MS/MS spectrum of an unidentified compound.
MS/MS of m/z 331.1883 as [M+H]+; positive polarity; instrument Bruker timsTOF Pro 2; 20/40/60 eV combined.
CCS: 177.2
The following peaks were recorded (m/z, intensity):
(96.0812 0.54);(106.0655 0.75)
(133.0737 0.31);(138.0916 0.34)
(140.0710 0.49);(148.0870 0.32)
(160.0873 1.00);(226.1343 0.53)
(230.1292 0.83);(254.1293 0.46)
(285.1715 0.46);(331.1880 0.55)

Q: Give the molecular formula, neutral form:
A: C16H22N6O2
Q: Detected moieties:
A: amide; alcohol; aniline nitrogen; benzene ring; piperidine
Q: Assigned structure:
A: CNC(=O)CC1(O)CCCN(c2nnnn2-c2ccc(C)cc2)C1
